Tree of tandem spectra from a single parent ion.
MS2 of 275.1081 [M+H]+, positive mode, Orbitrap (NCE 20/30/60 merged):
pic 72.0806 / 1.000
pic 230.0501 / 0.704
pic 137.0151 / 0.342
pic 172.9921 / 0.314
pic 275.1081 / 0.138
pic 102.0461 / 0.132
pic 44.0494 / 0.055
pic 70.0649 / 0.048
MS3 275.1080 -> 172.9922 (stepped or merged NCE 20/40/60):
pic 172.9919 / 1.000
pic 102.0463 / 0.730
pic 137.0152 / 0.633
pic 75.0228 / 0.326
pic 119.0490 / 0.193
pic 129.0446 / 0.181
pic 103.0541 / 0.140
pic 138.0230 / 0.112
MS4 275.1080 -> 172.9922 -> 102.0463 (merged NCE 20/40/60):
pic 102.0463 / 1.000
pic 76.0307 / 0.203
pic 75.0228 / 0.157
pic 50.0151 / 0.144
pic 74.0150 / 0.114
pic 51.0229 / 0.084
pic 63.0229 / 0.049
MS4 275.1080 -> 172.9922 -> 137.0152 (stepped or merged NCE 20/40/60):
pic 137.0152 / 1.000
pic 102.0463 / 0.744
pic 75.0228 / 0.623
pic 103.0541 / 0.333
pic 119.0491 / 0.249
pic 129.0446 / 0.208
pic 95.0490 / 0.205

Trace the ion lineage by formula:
C13H21Cl2N2+ -(C5H14N2)-> C8H7Cl2+ -(Cl2H)-> C8H6+
C13H21Cl2N2+ -(C5H14N2)-> C8H7Cl2+ -(ClH)-> C8H6Cl+
{"formula": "C13H20Cl2N2", "smiles": "CN(C)CCN(C)CCc1ccc(Cl)c(Cl)c1"}
